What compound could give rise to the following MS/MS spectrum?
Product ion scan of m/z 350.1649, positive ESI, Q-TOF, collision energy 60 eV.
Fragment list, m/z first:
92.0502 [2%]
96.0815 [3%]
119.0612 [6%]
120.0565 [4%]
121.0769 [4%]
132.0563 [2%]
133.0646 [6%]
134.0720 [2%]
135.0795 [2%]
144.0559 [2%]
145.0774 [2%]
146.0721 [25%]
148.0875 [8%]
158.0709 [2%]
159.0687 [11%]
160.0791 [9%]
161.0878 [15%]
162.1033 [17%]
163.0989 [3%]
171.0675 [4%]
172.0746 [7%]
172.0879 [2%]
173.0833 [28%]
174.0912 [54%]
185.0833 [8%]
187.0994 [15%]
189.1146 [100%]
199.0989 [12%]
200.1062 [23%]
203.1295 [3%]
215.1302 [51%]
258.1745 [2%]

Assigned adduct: [M+H]+. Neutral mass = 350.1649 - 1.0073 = 349.1576 Da.
formula_candidates=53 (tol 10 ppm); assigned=C16H23N5O2S; error=+1.1 ppm; rdbe=8
Assigned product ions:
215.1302 C12H15N4+, loss of C4H9NO2S
199.0989 C11H11N4+, loss of C5H13NO2S
189.1146 C10H13N4+, loss of C6H11NO2S
187.0994 C10H11N4+, loss of C6H13NO2S
173.0833 C9H9N4+, loss of C7H15NO2S
160.0791 C7H14NOS+, loss of C9H10N4O
146.0721 C8H8N3+, loss of C8H16N2O2S
Hit: 3-(4-{5-ethyl-7H-pyrrolo[2,3-d]pyrimidin-4-yl}piperazin-1-yl)-1lambda6-thiolane-1,1-dione, C16H23N5O2S, CCc1c[nH]c2ncnc(N3CCN(C4CCS(=O)(=O)C4)CC3)c12
